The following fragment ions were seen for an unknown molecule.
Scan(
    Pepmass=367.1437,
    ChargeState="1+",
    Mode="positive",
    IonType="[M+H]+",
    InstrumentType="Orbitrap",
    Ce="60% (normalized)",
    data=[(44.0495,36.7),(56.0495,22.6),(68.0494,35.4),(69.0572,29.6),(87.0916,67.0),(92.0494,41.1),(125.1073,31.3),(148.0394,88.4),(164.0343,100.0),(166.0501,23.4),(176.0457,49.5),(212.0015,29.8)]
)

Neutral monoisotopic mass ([M+H]+): 367.1437 - 1.0073 = 366.1364 Da
Tolerance 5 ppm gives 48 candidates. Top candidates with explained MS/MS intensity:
C16H22N4O4S +0.7 ppm, 100%
C11H17F3N8O3 -3.1 ppm, 86%
C10H23N8O3PS +3.5 ppm, 86%
Given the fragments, C16H22N4O4S is the most plausible formula (+0.7 ppm; RDBE 8).
Fragment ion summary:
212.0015 C8H6NO4S+, loss of C8H17N3
148.0394 C8H6NO2+, loss of C8H17N3O2S
125.1073 C7H13N2+, loss of C9H10N2O4S
92.0494 C6H6N+, loss of C10H17N3O4S
87.0916 C4H11N2+, loss of C12H12N2O4S
68.0494 C4H6N+, loss of C12H17N3O4S
44.0495 C2H6N+, loss of C14H17N3O4S
The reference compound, Cn1c(=O)oc2cc(S(=O)(=O)N3CCC(N4CCNCC4)C3)ccc21, has the formula C16H22N4O4S.
